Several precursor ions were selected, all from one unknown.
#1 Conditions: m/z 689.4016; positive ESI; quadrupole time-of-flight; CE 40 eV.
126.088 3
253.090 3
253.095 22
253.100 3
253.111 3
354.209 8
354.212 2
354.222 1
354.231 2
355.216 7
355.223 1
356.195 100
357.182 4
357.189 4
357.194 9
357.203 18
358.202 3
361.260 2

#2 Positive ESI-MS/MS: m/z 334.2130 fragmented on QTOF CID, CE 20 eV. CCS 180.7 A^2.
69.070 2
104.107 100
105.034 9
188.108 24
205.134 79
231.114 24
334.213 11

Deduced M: 333.2062 from 689.4016 as [2M+Na]+; 333.2057 from 334.2130 as [M+H]+.
1. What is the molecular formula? C18H27N3O3
2. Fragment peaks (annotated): from the [M+H]+ precursor, 231.114 C13H15N2O2+, 205.134 C12H17N2O+, 188.108 C12H14NO+, 105.034 C7H5O+, 104.107 C5H14NO+
3. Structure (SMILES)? C1(NC(=O)NC(CO)C(C)C)CCN(C(=O)c2ccccc2)CC1
4. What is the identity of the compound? 1-(1-benzoylpiperidin-4-yl)-3-[(2S)-1-hydroxy-3-methylbutan-2-yl]urea
